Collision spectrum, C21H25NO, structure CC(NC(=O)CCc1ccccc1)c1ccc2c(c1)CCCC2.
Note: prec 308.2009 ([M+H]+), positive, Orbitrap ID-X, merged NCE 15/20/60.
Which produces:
over 30%	117.0697 [C9H9+] / 159.1168 [C12H15+]
5 to 30%	91.0540 [C7H7+] / 105.0696 [C8H9+] / 131.0854 [C10H11+] / 150.0913 [C9H12NO+] / 308.2014 [C21H26NO+]
up to 5%	130.0776 [C10H10+] / 133.0647 [C9H9O+]
